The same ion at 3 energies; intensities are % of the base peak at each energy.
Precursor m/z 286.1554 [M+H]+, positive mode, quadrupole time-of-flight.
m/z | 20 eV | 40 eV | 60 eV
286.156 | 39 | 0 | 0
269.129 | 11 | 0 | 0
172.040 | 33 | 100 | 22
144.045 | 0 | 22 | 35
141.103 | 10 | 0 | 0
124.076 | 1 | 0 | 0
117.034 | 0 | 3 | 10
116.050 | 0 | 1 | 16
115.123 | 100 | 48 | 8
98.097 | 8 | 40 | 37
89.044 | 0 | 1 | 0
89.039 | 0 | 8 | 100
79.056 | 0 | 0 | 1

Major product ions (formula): 269.129 C16H17N2O2+; 172.040 C10H6NO2+; 144.045 C9H6NO+; 116.050 C8H6N+; 115.123 C6H15N2+; 98.097 C6H12N+
Proposed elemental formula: C16H19N3O2
Q: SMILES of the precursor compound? NCC1CCCN(C(=O)c2c[nH]c(=O)c3ccccc23)C1
What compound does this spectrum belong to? 4-[3-(aminomethyl)piperidine-1-carbonyl]-1,2-dihydroisoquinolin-1-one
